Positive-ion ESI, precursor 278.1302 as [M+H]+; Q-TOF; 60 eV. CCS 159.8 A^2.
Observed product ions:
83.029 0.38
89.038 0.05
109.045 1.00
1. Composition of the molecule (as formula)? C14H16FN3O2
2. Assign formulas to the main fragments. 109.045 C7H6F+, 89.038 C7H5+
3. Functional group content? carboxylic acid, benzene ring, aryl fluoride
4. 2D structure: CC(C)(C)c1c(C(=O)O)nnn1Cc1ccccc1F
5. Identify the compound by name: 5-tert-butyl-1-[(2-fluorophenyl)methyl]-1H-1,2,3-triazole-4-carboxylic acid
